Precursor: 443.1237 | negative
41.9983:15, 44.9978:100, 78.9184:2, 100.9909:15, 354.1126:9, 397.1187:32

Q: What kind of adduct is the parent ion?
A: [M+HCOO]-
Q: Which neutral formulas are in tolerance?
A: C19H19ClN6O2 (-0.8 ppm), C18H23ClF4O3 (-4.2 ppm), C16H19FN4O7 (+4.3 ppm); 85 CHNOPSFCl formulas within 5 ppm
Q: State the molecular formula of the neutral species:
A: C19H19ClN6O2
Q: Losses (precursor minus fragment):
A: CH2O2 (formic acid from the adduct) to 397.1187
Q: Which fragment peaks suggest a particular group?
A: 41.9983 = cyanate
Q: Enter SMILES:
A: Cn1ncc2c1CCN(C(=O)c1ccc(Cn3cc(Cl)cn3)cc1)C2C(N)=O
Q: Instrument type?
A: Orbitrap ID-X, MSn scans merged into one pseudo-MS2
Q: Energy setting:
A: merged NCE 15/20/40/60
